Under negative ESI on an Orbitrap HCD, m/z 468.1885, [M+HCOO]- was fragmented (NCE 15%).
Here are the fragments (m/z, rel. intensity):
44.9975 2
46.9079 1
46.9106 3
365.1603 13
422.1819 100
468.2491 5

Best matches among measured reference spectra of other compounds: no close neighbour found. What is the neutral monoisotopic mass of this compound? 423.1907. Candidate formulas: C19H29ClF3N3O2 (+0.6 ppm), C22H25N5O4 (-0.8 ppm), C22H28ClF2N3O (+3.3 ppm); 58 CHNOPSFCl formulas within 5 ppm. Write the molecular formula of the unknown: C22H25N5O4. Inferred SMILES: CNC(=O)Nc1cc(Oc2cncc(C)c2)c(-c2ccc(OCC(C)(C)O)nc2)cn1.
